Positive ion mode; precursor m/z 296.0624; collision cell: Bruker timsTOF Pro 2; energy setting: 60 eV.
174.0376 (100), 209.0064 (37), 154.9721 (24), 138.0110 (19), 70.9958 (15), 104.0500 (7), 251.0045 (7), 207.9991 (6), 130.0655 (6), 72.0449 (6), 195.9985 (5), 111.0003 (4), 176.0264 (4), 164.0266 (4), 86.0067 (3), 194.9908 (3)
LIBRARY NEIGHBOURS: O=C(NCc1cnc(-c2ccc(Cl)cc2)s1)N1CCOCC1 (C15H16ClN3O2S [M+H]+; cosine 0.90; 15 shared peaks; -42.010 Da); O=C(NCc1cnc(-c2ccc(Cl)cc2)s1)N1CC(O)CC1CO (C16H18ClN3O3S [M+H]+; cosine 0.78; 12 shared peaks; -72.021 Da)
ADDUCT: [M+H]+
NEUTRAL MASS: 295.0546
FORMULA: C13H14ClN3OS
FRAGMENTS: 251.0045 C11H8ClN2OS+, 207.9991 C10H7ClNS+, 174.0376 C10H8NS+
SMILES: CN(C)C(=O)NCc1cnc(-c2ccc(Cl)cc2)s1
